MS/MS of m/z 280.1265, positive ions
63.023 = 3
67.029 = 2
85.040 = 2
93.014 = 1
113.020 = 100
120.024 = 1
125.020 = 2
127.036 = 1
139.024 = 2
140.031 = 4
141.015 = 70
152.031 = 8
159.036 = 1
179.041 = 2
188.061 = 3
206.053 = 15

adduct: [M+H]+
neutral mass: 279.1183
formula: C14H15F2N3O
smiles: n1(CC(C)C)ccnc1NC(=O)c1cc(F)ccc1F
instrument: Bruker timsTOF Pro 2
collision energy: 60 eV
ccs: 158.1
